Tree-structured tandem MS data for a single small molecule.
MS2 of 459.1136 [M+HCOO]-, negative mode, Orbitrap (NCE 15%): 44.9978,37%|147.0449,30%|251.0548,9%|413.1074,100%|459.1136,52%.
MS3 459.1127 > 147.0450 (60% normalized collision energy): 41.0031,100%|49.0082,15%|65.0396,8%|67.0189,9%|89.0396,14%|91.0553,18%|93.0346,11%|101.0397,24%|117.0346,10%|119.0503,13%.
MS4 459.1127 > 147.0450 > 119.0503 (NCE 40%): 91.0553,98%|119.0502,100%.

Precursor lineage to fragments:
C19H23O13- -(C10H16O11)-> C9H7O2- -(CO)-> C8H7O-
Formula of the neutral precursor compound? C18H22O11. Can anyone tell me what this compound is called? Asperuloside. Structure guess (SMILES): CC(=O)OCC1=CC2OC(=O)C3=COC(OC4OC(CO)C(O)C(O)C4O)C1C32. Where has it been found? Morinda citrifolia, Paederia scandens, Paederia foetida, Galium mollugo and others.
